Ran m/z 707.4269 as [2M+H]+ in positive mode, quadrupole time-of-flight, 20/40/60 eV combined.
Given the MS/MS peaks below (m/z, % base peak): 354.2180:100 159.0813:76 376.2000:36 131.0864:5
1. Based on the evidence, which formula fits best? C21H27N3O2
2. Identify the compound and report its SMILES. CC(C)c1nc(C2CCCN(C(=O)c3cccc4c3CCCC4)C2)no1
